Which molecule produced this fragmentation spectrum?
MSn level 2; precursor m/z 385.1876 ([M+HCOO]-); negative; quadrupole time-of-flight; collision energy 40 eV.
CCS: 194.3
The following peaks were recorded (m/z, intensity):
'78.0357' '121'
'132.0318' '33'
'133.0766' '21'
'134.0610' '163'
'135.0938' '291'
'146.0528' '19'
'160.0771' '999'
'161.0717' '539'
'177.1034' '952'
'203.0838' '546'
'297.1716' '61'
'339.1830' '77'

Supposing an [M+HCOO]- ion, M works out to 385.1876 - 44.9982 = 340.1894 Da.
Elemental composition C19H24N4O2 (-1.6 ppm, RDBE 10), picked from 36 formulas within 10 ppm.
Explained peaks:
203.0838 C11H11N2O2-, loss of C9H14N2O2
177.1034 C10H13N2O-, loss of C10H12N2O3
161.0717 C9H9N2O-, loss of C11H16N2O3
160.0771 C10H10NO-, loss of C10H15N3O3
135.0938 C8H11N2-, loss of C12H14N2O4
134.0610 C8H8NO-, loss of C12H17N3O3
78.0357 C5H4N-, loss of C15H21N3O4
The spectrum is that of N-{3-[1-({[1-(pyridin-4-yl)propyl]carbamoyl}amino)ethyl]phenyl}acetamide, C19H24N4O2, SMILES CCC(NC(=O)NC(C)c1cccc(NC(C)=O)c1)c1ccncc1.
Other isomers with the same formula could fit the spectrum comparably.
